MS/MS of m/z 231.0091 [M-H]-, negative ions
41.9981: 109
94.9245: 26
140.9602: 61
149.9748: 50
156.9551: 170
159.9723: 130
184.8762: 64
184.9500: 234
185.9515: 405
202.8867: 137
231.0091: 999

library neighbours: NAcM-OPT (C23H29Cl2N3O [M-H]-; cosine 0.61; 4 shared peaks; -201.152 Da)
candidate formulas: C10H7F3OS (-2.6 ppm), C9H10Cl2N2O (-2.8 ppm), C6H14FO2PS2 (+3.0 ppm), C6H13ClO5S (-3.6 ppm), C7H8N2O5S (+4.2 ppm); 14 CHNOPSFCl formulas within 5 ppm
formula: C9H10Cl2N2O
smiles: CN(C)C(=O)Nc1ccc(Cl)c(Cl)c1
name: diuron
instrument: Orbitrap ID-X
collision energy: merged NCE 20/30/60
